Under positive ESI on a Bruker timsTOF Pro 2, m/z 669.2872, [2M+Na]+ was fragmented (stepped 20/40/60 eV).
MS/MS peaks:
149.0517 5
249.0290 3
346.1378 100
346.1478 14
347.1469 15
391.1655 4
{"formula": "C15H21N3O5", "fragments": "346.1378 C15H21N3NaO5+", "smiles": "Cn1c(=O)ccn(CC(=O)N2CCCC(CCC(=O)O)C2)c1=O"}
